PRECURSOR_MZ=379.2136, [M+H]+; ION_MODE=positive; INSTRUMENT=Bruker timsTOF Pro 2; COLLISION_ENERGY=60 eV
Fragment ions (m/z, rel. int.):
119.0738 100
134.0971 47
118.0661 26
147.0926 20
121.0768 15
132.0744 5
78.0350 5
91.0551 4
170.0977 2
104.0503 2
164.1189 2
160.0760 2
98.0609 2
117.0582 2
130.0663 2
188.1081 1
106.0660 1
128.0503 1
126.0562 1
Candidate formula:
C22H26N4O2
Key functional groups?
amide; lactam; aniline nitrogen; benzene ring; pyridine; piperazine
SMILES:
CCc1ccccc1N1CC(C(=O)N2CCN(c3ccccn3)CC2)CC1=O
